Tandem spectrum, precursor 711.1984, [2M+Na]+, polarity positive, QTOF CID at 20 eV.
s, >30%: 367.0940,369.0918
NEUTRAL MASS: 344.1040
FORMULA: C17H17ClN4O2
